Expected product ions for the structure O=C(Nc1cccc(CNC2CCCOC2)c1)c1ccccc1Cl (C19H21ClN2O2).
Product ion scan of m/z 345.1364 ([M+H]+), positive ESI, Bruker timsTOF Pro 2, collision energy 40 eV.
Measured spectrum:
         m/z Relative (%)
-------------------------
     104.049          2.1
     132.045        100.0
     138.995         16.9
     166.077          3.4
     180.081          3.2
     181.088          4.1
     208.076          7.8
     209.084         16.2
     244.053         20.3
Ion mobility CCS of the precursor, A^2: 187.8
